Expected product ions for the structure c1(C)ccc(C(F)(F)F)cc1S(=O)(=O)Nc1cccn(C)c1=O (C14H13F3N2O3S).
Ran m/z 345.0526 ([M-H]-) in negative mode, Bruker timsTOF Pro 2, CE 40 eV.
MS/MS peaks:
Abundant, above 30% of base peak: 204.995 | Less abundant, 5-30%: 108.032,123.056,159.044,174.031,175.992,176.999,192.994,223.004,245.051,261.086,345.052
